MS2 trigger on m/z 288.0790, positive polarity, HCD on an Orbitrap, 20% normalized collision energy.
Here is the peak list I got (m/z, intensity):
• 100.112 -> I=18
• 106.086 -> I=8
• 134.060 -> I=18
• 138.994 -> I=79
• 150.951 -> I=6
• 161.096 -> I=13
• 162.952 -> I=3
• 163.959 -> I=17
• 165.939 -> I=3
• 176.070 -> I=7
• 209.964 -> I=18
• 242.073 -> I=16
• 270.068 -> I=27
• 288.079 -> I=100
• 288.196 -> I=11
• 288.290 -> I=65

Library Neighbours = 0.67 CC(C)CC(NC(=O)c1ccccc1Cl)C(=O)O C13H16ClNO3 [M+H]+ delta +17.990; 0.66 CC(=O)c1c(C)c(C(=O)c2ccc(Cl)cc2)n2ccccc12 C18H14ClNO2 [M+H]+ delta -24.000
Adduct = [M+H]+
Formula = C16H14ClNO2
Rdbe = 10
